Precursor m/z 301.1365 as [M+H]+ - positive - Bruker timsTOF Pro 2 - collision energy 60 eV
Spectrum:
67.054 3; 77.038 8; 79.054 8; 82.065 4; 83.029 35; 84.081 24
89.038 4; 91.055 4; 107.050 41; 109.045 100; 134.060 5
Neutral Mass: 300.1285
Precursor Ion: C14H19F2N2O3+
Fragments: 109.045 C7H6F+; 107.050 C7H7O+; 84.081 C5H10N+; 79.054 C6H7+; 77.038 C6H5+
Diagnostic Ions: 84.081 = tetrahydropyridinium (piperidine type), 77.038 = phenyl
Formula: C14H18F2N2O3
Smiles: O=C(NCc1ccccc1OC(F)F)N1CCC(O)CC1
